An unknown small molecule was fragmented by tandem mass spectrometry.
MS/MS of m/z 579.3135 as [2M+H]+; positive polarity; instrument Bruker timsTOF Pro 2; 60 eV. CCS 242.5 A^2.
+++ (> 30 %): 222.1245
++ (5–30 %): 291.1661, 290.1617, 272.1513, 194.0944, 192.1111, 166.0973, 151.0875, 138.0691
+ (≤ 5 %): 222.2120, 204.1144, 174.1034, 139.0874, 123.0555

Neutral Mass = 289.1539
Precursor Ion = C28H39N10O4+
Fragments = 290.1617 C14H20N5O2+, 272.1513 C14H18N5O+, 222.1245 C11H16N3O2+, 204.1144 C11H14N3O+, 166.0973 C8H12N3O+, 151.0875 C8H11N2O+, 139.0874 C7H11N2O+, 123.0555 C6H7N2O+
Formula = C14H19N5O2
Rdbe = 8
Groups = amide; pyrrolidine; imidazole
Smiles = CCc1nc(C2CCCN2C(=O)CCn2ccnc2)no1
Name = 1-[2-(5-ethyl-1,2,4-oxadiazol-3-yl)pyrrolidin-1-yl]-3-(1H-imidazol-1-yl)propan-1-one
